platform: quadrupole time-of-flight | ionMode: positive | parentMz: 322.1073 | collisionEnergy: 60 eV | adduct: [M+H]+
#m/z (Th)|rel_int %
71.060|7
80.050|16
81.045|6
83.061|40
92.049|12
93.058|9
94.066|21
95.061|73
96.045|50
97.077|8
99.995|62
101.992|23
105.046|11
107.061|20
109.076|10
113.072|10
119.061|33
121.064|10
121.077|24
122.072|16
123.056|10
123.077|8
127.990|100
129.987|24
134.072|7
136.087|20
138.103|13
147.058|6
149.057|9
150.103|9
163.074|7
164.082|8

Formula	C14H16ClN5O2
Smiles	CN1C(=O)CC(NC(=O)c2cc(Cl)c[nH]2)C1c1ccnn1C
